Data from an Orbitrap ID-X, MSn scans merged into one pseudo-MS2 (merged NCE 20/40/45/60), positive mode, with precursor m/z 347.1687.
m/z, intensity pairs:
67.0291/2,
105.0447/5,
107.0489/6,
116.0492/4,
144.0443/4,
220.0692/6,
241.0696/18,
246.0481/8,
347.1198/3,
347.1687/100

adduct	[M+Na]+
neutral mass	324.1798
precursor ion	C15H24N4NaO4+
fragments	246.0481 C9H9N3NaO4+; 241.0696 C10H10N4NaO2+; 220.0692 C8H11N3NaO3+; 105.0447 C6H5N2+
formula	C15H24N4O4
rdbe	6
groups	ester, methoxy, urea, imidazole
smiles	COC(=O)c1c(NC(=O)NCCCC(C)C)nc2n1CCOC2
